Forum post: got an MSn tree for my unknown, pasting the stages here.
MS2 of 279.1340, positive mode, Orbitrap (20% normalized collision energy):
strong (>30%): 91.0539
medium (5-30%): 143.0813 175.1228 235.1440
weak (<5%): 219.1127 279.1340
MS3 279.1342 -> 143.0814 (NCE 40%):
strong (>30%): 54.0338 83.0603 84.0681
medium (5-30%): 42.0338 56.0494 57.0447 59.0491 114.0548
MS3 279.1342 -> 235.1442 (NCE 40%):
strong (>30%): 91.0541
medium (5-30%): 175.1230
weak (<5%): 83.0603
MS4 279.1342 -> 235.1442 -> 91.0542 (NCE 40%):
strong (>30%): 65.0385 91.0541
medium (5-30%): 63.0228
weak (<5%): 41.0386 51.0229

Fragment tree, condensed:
C14H19N2O4+ -(C8H8O2)-> C6H11N2O2+
C14H19N2O4+ -(CO2)-> C13H19N2O2+ -(C6H12N2O2)-> C7H7+
- Precursor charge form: [M+H]+
- Molecular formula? C14H18N2O4
- Proposed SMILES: COC(=O)C1CNCCN1C(=O)OCc1ccccc1
